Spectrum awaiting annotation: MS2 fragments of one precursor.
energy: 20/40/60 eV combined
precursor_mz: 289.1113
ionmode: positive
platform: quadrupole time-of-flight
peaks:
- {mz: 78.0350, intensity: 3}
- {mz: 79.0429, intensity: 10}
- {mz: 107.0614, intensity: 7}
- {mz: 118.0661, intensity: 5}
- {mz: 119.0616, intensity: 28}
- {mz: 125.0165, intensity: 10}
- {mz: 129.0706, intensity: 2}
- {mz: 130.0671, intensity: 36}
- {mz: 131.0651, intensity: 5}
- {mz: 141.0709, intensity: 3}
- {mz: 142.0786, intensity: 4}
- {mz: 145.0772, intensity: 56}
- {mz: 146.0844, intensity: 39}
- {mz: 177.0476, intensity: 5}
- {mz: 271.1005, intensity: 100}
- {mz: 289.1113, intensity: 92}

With [M+H]+ as the ion type, we get M = 289.1113 - 1.0073 = 288.1040.
Taking C16H17ClN2O from the 35 candidates at 10 ppm (+3.8 ppm error, RDBE 9).
Fragment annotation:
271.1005 C16H16ClN2+, loss of water (H2O)
177.0476 C11H10Cl+, loss of C5H8N2O
146.0844 C9H10N2+, loss of C7H8ClO
142.0786 C11H10+, loss of C5H8ClN2O
130.0671 C9H8N+, loss of C7H10ClNO
125.0165 C7H6Cl+, loss of C9H12N2O; chlorobenzyl
118.0661 C8H8N+, loss of C8H10ClNO
79.0429 C5H5N+, loss of C11H13ClNO
78.0350 C5H4N+, loss of C11H14ClNO
Fragment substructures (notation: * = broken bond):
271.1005 *C1(Cc2cccc(Cl)c2)CCN(c2ccccn2)C1
146.0844 *C1(*)CCN(c2ccccn2)C1
125.0165 *Cc1cccc(Cl)c1
79.0429 *c1ccccn1
Structure: OC1(Cc2cccc(Cl)c2)CCN(c2ccccn2)C1 (C16H17ClN2O).
